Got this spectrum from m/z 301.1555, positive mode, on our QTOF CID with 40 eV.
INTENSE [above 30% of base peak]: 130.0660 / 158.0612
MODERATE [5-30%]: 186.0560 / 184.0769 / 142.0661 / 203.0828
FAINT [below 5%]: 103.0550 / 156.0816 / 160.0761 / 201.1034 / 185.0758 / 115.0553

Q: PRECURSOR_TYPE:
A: [M+H]+
Q: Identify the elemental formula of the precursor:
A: C17H21N2O3+
Q: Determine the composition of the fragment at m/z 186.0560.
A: C11H8NO2+
Q: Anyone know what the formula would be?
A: C17H20N2O3
Q: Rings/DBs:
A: 9
Q: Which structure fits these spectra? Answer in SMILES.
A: [nH]1c(=O)c(C)c(C(=O)NC2CC(COC)C2)c2ccccc12
Q: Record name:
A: 3-methyl-2-oxo-N-[(1s,3s)-3-(methoxymethyl)cyclobutyl]-1,2-dihydroquinoline-4-carboxamide
